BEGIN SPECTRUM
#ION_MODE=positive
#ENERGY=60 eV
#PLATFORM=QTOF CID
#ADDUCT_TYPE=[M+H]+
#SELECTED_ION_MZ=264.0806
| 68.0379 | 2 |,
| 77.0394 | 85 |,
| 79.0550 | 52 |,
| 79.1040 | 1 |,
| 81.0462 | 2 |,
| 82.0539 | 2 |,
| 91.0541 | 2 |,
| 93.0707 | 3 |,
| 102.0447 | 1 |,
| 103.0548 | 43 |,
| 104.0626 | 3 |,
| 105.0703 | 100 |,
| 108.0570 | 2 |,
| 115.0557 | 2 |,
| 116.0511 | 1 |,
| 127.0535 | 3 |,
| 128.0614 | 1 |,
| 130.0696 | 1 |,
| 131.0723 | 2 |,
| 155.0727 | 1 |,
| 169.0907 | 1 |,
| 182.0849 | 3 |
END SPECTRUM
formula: C12H13N3O2S
smiles: Cc1cccc(CS(=O)(=O)Nc2cnccn2)c1
